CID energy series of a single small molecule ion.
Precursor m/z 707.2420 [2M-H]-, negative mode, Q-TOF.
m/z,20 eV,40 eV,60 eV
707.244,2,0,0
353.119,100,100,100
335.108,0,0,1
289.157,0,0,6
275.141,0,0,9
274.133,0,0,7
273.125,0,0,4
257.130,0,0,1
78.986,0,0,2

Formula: C16H22N2O5S
Smiles: Cc1ccc(C(=O)NC2CCC(C(=O)O)CC2)cc1NS(C)(=O)=O
